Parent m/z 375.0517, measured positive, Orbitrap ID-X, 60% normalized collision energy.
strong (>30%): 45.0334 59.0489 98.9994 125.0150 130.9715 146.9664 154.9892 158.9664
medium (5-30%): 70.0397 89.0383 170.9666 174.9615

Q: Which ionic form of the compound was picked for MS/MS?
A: [M+H]+
Q: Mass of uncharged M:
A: 374.0452
Q: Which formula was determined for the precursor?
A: C13H16ClN4O5S+
Q: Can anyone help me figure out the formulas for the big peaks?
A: 174.9615 C6H4ClO2S+, 158.9664 C6H4ClOS+, 146.9664 C5H4ClOS+, 130.9715 C5H4ClS+, 125.0150 C7H6Cl+, 98.9994 C5H4Cl+, 59.0489 C3H7O+, 45.0334 C2H5O+
Q: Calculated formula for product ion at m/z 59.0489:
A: C3H7O+
Q: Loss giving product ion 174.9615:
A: C7H12N4O3
Q: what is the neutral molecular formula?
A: C13H15ClN4O5S
Q: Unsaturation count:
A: 8
Q: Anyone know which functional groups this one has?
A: amide, methoxy, sulfonamide, benzene ring, aryl chloride
Q: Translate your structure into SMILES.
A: COCCOc1ccc(Cl)cc1S(=O)(=O)NC(=O)Cn1cncn1
